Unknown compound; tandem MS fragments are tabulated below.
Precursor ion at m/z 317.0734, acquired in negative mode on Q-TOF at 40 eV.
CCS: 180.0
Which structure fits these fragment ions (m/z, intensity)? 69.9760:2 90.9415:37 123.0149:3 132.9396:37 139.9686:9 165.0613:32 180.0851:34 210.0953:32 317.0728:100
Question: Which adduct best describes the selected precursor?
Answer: [M-H]-
Question: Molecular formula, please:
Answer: C13H19ClN2O3S
Question: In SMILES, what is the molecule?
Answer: CC(C)(C)C1OCCC1CNC(=O)c1snc(O)c1Cl
